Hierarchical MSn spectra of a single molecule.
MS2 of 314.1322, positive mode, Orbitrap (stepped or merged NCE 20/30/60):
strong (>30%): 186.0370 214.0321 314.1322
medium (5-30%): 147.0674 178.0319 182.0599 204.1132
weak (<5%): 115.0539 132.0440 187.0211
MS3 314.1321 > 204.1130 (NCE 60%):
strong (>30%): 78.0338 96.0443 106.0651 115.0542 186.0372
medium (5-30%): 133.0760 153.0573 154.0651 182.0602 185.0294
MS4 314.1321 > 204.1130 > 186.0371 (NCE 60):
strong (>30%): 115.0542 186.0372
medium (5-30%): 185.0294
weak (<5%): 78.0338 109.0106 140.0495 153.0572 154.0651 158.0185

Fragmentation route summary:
C17H20N3OS+ -(C6H6S)-> C11H14N3O+
ADDUCT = [M+H]+
FORMULA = C17H19N3OS
SMILES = CN1CCN(C(=O)c2cccnc2Sc2ccccc2)CC1
